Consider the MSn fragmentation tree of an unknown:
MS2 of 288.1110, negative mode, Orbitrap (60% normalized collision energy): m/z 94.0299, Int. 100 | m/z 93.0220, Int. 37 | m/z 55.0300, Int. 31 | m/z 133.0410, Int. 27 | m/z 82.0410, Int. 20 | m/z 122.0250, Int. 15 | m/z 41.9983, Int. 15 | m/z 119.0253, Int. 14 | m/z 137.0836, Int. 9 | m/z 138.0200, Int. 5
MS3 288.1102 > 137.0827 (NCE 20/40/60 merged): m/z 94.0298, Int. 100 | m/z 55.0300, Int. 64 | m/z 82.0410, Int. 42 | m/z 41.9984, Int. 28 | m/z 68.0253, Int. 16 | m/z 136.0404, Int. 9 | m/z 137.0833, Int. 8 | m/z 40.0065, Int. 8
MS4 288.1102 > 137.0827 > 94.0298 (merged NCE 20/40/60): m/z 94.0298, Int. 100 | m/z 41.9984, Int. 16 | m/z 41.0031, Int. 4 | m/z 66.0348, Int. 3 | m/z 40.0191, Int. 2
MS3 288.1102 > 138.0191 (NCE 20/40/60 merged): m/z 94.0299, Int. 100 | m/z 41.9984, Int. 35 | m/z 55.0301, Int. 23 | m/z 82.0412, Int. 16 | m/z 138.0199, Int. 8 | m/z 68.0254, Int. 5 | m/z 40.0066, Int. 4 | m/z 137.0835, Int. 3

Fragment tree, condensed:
C13H14N5O3- -(C7H5NO3)-> C6H9N4-
{"adduct": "[M-H]-", "formula": "C13H15N5O3", "smiles": "N1(C(=O)c2ccc(=O)[nH]c2)CCOCC1c1ncnn1C"}
